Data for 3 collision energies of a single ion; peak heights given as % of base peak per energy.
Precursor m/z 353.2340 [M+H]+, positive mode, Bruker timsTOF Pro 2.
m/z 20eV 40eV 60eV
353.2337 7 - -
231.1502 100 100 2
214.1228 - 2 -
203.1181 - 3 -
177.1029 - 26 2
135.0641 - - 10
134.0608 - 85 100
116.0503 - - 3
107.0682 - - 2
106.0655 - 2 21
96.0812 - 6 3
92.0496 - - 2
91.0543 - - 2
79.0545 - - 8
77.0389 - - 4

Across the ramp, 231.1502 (C14H19N2O+) is the base peak at the low end and 134.0608 (C8H8NO+) at the high end.
Question: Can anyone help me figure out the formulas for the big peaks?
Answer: 231.1502 C14H19N2O+, 177.1029 C10H13N2O+, 134.0608 C8H8NO+, 106.0655 C7H8N+
Question: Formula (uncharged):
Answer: C21H28N4O
Question: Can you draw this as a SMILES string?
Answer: c1ccc(C(N)=O)cc1CN1CCCC(N(C)Cc2ccccn2)CC1
Question: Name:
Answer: 3-[(4-{methyl[(pyridin-2-yl)methyl]amino}azepan-1-yl)methyl]benzamide
